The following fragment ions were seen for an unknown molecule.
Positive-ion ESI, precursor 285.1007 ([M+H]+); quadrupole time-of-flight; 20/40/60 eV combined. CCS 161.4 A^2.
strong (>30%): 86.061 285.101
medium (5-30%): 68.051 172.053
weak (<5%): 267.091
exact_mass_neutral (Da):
284.0928
Proposed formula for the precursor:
C13H18ClN2O3+
Interpret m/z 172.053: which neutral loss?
C5H7NO2
What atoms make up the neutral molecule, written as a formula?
C13H17ClN2O3
Elucidated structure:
O=C(NCCOc1cccc(Cl)c1)C1CC(O)CN1
